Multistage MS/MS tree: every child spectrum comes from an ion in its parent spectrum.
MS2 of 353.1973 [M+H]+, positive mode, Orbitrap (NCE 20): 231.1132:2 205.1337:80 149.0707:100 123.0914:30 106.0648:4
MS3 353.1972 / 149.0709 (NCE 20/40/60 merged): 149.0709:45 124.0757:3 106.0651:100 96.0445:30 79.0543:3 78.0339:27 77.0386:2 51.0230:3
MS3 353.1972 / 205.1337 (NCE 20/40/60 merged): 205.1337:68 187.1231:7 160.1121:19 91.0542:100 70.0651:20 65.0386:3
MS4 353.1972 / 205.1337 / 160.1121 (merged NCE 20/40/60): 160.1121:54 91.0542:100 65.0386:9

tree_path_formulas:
C20H25N4O2+, minus C12H16N2O gives C8H9N2O+
C20H25N4O2+, minus C8H8N2O gives C12H17N2O+, minus CH3NO gives C11H14N+
1. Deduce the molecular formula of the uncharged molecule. C20H24N4O2
2. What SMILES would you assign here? C1(NC(=O)NC(C)c2ccccn2)CCCN(Cc2ccccc2)C1=O
